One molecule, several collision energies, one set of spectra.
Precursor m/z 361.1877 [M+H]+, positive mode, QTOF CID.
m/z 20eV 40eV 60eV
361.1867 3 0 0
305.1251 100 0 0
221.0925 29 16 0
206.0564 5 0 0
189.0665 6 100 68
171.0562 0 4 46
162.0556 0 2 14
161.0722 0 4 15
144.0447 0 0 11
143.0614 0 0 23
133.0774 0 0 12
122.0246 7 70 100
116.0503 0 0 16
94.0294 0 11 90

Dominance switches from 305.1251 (C14H17N4O4+) to 122.0246 (C6H4NO2+) across the collision energy range.
1. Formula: C18H24N4O4
2. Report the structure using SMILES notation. CCC(C)Oc1cc(C(=O)N2CC(OC)CC2c2nnc(C)o2)ccn1
3. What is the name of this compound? 2-(butan-2-yloxy)-4-[(2R,4S)-4-methoxy-2-(5-methyl-1,3,4-oxadiazol-2-yl)pyrrolidine-1-carbonyl]pyridine
